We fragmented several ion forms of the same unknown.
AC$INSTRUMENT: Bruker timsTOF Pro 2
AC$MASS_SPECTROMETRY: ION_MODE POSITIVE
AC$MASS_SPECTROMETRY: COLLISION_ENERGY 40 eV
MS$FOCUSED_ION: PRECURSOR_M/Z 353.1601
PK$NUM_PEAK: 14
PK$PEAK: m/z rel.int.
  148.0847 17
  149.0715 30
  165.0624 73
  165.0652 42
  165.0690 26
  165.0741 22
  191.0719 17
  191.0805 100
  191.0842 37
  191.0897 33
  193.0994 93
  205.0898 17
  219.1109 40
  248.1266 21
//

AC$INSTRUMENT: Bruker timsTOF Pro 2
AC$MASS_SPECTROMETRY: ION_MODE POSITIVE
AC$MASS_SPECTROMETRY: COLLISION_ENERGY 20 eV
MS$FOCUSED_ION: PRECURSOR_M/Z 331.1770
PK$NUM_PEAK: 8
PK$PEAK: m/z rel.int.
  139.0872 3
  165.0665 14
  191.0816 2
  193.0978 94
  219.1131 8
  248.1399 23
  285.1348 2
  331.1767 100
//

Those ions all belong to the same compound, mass 330.1709 from 353.1601 as [M+Na]+; 330.1697 from 331.1770 as [M+H]+.
formula	C17H22N4O3
fragments	from the [M+H]+ precursor, 248.1399 C13H18N3O2+, 219.1131 C12H15N2O2+, 193.0978 C10H13N2O2+, 165.0665 C8H9N2O2+
smiles	C(=O)(OCC)c1ccc(N2CCN(Cc3cc(C)on3)CC2)nc1
